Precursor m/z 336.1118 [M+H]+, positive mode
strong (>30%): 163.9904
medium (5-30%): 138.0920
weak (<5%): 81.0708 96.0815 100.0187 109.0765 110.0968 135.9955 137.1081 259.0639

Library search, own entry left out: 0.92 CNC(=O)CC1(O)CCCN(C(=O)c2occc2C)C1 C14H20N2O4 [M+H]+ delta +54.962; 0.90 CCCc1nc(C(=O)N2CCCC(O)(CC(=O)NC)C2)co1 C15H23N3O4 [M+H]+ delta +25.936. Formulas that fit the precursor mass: C9H18ClN9OS (+0.5 ppm), C8H16F3N5O6 (-2.2 ppm), C16H18ClN3O3 (+2.5 ppm), C15H23Cl2NO3 (-2.9 ppm), C19H14FN3O2 (-7.4 ppm); 74 CHNOPSFCl formulas within 10 ppm. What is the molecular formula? C16H18ClN3O3. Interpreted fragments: 259.0639 C14H12ClN2O+; 163.9904 C8H3ClNO+; 138.0920 C8H12NO+; 135.9955 C7H3ClN+; 110.0968 C7H12N+. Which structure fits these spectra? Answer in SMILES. CNC(=O)CC1(O)CCCN(C(=O)c2cc(C#N)ccc2Cl)C1. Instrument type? Bruker timsTOF Pro 2. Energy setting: 40 eV. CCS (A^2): 177.0.
